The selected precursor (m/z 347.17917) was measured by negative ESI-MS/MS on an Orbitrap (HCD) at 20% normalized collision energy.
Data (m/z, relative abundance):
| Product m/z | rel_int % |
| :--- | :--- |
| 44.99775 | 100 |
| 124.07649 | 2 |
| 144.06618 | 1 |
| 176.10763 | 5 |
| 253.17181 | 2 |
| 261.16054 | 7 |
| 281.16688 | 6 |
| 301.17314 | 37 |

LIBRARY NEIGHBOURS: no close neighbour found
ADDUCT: [M+HCOO]-
NEUTRAL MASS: 302.1806
CANDIDATE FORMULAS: C8H24F2N8S (-1.0 ppm), C15H24F2N2O2 (+1.3 ppm), C10H22N8O3 (-1.7 ppm), C18H26N2S (-2.3 ppm), C20H27Cl (+2.8 ppm); 9 CHNOPSFCl formulas within 5 ppm
FORMULA: C15H24F2N2O2
FRAGMENTS: 301.17314 C15H23F2N2O2-; 281.16688 C15H22FN2O2-; 261.16054 C15H21N2O2-; 176.10763 C11H14NO-
SMILES: C1(C(=O)NC(C)C)CCCC(NC(=O)C2C(C)C2(F)F)C1
